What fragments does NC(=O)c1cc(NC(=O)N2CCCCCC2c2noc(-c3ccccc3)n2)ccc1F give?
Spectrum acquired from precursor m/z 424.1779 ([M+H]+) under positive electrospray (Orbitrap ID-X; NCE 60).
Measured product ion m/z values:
s >30%: 105.0332 [C7H5O+] 98.0961 [C6H12N+]
m 5-30%: 95.0488 [C6H7O+] 81.0696 [C6H9+]
w <5%: 79.0539 [C6H7+] 77.0383 [C6H5+] 56.0493 [C3H6N+] 55.0541 [C4H7+] 44.0494 [C2H6N+]
